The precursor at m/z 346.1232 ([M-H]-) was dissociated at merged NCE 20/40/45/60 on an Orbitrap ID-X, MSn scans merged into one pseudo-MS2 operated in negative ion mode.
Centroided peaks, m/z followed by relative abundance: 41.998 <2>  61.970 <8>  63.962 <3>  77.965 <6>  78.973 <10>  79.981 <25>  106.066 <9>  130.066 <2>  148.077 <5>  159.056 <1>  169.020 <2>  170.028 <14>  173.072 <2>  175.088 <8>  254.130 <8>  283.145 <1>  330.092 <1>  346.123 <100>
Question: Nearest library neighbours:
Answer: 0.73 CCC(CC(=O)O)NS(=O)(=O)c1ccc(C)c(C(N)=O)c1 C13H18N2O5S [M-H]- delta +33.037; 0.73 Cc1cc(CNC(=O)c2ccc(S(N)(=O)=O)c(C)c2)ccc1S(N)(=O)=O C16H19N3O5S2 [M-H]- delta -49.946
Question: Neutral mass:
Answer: 347.1304
Question: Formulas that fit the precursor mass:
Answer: C17H21N3O3S (+0.3 ppm), C15H23FNO5P (+2.0 ppm), C20H17F4N (+2.2 ppm), C18H14FN7 (+2.9 ppm); 38 CHNOPSFCl formulas within 5 ppm
Question: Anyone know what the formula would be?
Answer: C17H21N3O3S
Question: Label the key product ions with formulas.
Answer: 170.028 C7H8NO2S-, 106.066 C7H8N-, 79.981 H2NO2S-, 78.973 HNO2S-, 61.970 NOS-
Question: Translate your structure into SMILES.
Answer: Cc1c(C(=O)N2CCCC2c2cccn2C)cccc1S(N)(=O)=O
